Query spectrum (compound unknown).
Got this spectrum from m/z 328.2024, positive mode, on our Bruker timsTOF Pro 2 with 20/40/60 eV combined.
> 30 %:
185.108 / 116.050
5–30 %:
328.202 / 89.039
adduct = [M+H]+
formula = C19H25N3O2
smiles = N#Cc1ccccc1CN1CCCC1C(=O)NCC1CCOCC1
